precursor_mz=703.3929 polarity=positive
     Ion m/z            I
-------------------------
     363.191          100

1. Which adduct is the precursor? [2M+Na]+
2. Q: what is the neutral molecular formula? C18H24N6O
3. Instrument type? Bruker timsTOF Pro 2
4. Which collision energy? 40 eV
5. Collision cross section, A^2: 258.2
